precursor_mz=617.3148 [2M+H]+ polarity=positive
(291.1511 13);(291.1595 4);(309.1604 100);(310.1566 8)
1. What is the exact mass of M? 308.1536
2. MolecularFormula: C16H21FN2O3
3. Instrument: Bruker timsTOF Pro 2
4. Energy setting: 20 eV
5. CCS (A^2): 224.4
